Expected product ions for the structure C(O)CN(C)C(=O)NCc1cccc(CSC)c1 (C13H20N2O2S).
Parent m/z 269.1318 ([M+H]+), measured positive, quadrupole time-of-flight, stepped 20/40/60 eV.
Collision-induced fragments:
M/Z	INTENSITY (%)	annotation
74.0611	8	C3H8NO+
76.0766	100	C3H10NO+
77.0392	24	C6H5+
78.0466	6	C6H6+
79.0553	20	C6H7+
91.0548	14	C7H7+
102.0554	4	C4H8NO2+
103.0547	27	C8H7+
104.0622	8	C8H8+
105.0703	98	C8H9+
117.0582	4	C8H7N+
120.0815	13	C8H10N+
128.0497	3	C9H6N+
146.0608	72	C9H8NO+
151.0582	36	C9H11S+
221.1292	40	C12H17N2O2+
